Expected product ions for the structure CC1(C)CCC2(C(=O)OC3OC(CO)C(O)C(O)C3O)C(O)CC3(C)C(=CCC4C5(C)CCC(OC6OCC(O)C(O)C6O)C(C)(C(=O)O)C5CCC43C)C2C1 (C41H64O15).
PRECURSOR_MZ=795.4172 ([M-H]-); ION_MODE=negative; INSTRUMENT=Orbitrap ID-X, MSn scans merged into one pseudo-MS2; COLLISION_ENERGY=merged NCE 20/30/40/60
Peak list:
m/z | 795.414 | 439.319 | 393.314 | 149.045 | 131.034 | 119.034 | 113.024 | 101.024 | 89.024 | 85.029 | 83.014 | 73.029 | 71.013 | 60.993 | 59.013 | 57.034 | 55.019 | 44.998
INTENSITY | 6 | 46 | 3 | 19 | 20 | 6 | 16 | 13 | 100 | 31 | 2 | 5 | 65 | 5 | 75 | 6 | 12 | 3
assignment | C41H63O15- | C29H43O3- | C28H41O- | C5H9O5- | C5H7O4- | C4H7O4- | C5H5O3- | C4H5O3- | C3H5O3- | C4H5O2- | C4H3O2- | C3H5O2- | C3H3O2- | - | C2H3O2- | C3H5O- | C3H3O- | CHO2-
